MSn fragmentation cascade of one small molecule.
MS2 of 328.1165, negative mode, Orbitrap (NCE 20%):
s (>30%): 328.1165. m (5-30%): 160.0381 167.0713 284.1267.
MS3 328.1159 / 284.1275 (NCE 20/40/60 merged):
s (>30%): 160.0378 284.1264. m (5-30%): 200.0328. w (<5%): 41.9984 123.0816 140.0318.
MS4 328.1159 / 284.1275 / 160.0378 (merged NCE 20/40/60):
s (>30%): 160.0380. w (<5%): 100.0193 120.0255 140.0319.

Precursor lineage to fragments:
C16H17F3NO3-, minus CO2 gives C15H17F3NO-, minus C8H12O gives C7H5F3N-
- Adduct: [M-H]-
- Which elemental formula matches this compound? C16H18F3NO3
- Name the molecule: (1-{2-oxo-2-[4-(trifluoromethyl)anilino]ethyl}cyclopentyl)acetic acid
- Structure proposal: O=C(O)CC1(CC(=O)Nc2ccc(C(F)(F)F)cc2)CCCC1
